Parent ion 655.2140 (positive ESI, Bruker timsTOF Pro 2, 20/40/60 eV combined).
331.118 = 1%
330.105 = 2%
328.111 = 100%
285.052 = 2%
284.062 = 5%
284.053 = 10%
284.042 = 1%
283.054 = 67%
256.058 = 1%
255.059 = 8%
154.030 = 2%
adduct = [2M+H]+
formula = C17H17N3O2S
smiles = CCc1cc2c(Oc3cccc(C(=O)N(C)C)c3)ncnc2s1
